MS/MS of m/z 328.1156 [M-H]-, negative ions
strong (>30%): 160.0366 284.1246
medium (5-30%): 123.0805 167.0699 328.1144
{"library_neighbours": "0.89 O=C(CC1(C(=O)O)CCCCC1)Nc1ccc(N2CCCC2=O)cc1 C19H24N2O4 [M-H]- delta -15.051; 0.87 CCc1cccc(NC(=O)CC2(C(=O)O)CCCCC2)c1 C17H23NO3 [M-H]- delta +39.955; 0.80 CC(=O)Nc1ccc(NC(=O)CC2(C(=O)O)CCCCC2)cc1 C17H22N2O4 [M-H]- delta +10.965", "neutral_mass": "329.1239", "candidate_formulas": "C14H23N3O2S2 (-0.9 ppm), C13H19N3O7 (+1.8 ppm), C16H18F3NO3 (-3.0 ppm); 25 CHNOPSFCl formulas within 5 ppm", "formula": "C16H18F3NO3", "groups": "carboxylic acid; amide; benzene ring; trifluoromethyl", "smiles": "O=C(O)CC1(CC(=O)Nc2ccc(C(F)(F)F)cc2)CCCC1", "name": "(1-{2-oxo-2-[4-(trifluoromethyl)anilino]ethyl}cyclopentyl)acetic acid", "instrument": "Orbitrap ID-X", "collision_energy": "NCE 30"}
